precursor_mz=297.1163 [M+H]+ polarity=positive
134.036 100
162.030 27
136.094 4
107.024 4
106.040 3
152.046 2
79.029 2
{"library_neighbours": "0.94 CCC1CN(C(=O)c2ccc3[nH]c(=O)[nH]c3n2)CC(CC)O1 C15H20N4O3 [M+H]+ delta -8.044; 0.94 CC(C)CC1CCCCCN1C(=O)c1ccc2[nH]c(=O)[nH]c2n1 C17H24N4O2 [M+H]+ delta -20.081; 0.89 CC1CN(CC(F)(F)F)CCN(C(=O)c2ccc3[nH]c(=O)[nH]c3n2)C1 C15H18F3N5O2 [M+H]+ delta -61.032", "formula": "C13H14F2N4O2", "fragments": "162.030 C7H4N3O2+; 136.094 C6H12F2N+; 106.040 C5H4N3+", "name": "5-[4-(difluoromethyl)piperidine-1-carbonyl]-1H,2H,3H-imidazo[4,5-b]pyridin-2-one", "smiles": "c1cc2[nH]c(=O)[nH]c2nc1C(=O)N1CCC(C(F)F)CC1", "instrument": "Bruker timsTOF Pro 2", "collision_energy": "40 eV", "ccs": "165.4"}
